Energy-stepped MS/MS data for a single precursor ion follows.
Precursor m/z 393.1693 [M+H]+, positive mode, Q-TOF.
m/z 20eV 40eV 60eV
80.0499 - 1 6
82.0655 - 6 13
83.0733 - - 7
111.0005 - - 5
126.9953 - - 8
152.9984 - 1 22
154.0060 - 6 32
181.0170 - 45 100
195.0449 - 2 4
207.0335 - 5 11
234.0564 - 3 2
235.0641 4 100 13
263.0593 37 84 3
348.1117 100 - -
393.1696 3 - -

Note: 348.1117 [C17H19ClN3O3+] is the top peak at low CE, replaced by 181.0170 [C8H6ClN2O+] once the energy is high.
Identify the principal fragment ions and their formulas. 348.1117 C17H19ClN3O3+; 235.0641 C12H12ClN2O+; 207.0335 C10H8ClN2O+; 181.0170 C8H6ClN2O+; 154.0060 C7H5ClNO+; 82.0655 C5H8N+
Predicted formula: C19H25ClN4O3
What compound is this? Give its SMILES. CCN(CC(=O)N(C)C)C(=O)C1CCN(c2noc3ccc(Cl)cc23)CC1
